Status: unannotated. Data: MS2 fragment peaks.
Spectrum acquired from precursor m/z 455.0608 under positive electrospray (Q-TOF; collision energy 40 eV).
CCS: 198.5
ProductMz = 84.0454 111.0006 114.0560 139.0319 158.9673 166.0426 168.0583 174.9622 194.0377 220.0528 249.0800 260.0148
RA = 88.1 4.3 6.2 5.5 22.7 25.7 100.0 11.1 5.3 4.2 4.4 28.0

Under [M+H]+, neutral M equals 455.0608 - 1.0073 = 454.0535 Da.
10 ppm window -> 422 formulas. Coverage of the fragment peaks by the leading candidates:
C15H15Cl2F3N6O3 +0.1 ppm, 100%
C24H11FN4O3S -0.1 ppm, 100%
C20H20Cl2N2O4S +3.2 ppm, 100%
Equally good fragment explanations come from C20H20Cl2N2O4S and C15H15Cl2F3N6O3. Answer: C20H20Cl2N2O4S, with +3.2 ppm error and RDBE 11.
How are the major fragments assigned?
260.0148 C10H11ClNO3S+, loss of C10H10ClNO
168.0583 C9H11ClN+, loss of C11H10ClNO4S
166.0426 C9H9ClN+, loss of C11H12ClNO4S
158.9673 C6H4ClOS+, loss of C14H17ClN2O3
84.0454 C4H6NO+, loss of C16H15Cl2NO3S
Answer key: 7-chloro-2-[4-(2-chlorobenzenesulfonyl)morpholine-2-carbonyl]-1,2,3,4-tetrahydroisoquinoline (C20H20Cl2N2O4S); SMILES O=C(C1CN(S(=O)(=O)c2ccccc2Cl)CCO1)N1CCc2ccc(Cl)cc2C1
